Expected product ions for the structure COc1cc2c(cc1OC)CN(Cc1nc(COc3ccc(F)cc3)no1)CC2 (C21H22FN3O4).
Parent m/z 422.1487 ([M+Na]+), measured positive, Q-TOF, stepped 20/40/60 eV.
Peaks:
strong (>30%): 206.118 [C12H16NO2+] 422.148 [C21H22FN3NaO4+]
medium (5-30%): 165.092 174.092 [C11H12NO+] 228.103
weak (<5%): 191.095
